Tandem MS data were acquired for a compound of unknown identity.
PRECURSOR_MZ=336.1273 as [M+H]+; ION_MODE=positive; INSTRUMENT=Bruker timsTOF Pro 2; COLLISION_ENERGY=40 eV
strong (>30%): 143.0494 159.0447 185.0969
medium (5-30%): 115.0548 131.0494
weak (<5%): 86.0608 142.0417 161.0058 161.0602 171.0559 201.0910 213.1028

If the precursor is [M+H]+, then M = 336.1273 - 1.0073 = 335.1200 Da.
formula_candidates=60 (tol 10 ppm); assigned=C17H21NO4S; error=+2.7 ppm; rdbe=8
With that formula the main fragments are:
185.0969 C13H13O+, loss of C4H9NO3S
143.0494 C10H7O+, loss of C7H15NO3S
115.0548 C9H7+, loss of C8H15NO4S
Likely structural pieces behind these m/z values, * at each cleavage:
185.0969 *c1ccc2cc(OCCC)ccc2c1
143.0494 *Oc1ccc2cc(*)ccc2c1
Identified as S(=O)(=O)(c1ccc2cc(OCCC)ccc2c1)N1CCOCC1 (molecular formula C17H21NO4S).
